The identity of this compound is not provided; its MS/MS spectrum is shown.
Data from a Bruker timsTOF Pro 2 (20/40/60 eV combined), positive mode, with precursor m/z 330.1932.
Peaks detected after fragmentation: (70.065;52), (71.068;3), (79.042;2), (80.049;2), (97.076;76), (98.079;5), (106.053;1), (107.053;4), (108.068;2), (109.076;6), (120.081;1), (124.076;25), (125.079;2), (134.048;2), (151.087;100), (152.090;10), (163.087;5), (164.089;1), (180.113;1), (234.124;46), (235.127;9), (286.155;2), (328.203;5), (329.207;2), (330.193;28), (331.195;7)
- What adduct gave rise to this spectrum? [M+H]+
- neutral_monoisotopic_mass: 329.1852
- Interpreted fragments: 151.087 C8H11N2O+; 97.076 C5H9N2+; 70.065 C4H8N+
- Elemental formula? C17H23N5O2
- What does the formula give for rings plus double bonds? 9
- Structure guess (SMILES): Cc1cc(C)n(CCC(=O)N2CCCC2c2noc(C3CC3)n2)n1
- Putative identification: 1-[2-(5-cyclopropyl-1,2,4-oxadiazol-3-yl)pyrrolidin-1-yl]-3-(3,5-dimethyl-1H-pyrazol-1-yl)propan-1-one
